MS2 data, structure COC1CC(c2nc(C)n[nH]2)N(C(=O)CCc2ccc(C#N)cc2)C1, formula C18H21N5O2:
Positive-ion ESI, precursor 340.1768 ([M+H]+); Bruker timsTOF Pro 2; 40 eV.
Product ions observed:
**intense (>30%)** 183.125	151.098	134.072	130.066	110.072	84.057
**moderate (5-30%)** 103.055	100.077
